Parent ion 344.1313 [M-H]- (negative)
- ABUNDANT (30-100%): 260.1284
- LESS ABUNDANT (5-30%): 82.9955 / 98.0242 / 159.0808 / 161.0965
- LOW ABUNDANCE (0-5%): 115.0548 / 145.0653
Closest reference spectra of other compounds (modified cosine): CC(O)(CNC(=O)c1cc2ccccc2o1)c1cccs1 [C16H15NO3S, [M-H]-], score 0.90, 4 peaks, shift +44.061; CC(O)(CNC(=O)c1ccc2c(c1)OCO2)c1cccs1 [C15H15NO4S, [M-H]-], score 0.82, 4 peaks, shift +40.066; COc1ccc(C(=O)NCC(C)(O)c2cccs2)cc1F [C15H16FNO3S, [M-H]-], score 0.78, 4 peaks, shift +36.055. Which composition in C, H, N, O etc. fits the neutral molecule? C19H23NO3S. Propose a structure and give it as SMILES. O1CCC(C(=O)NCC(C)(O)c2cccs2)(c2ccccc2)CC1. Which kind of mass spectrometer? Orbitrap ID-X. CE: NCE 30.
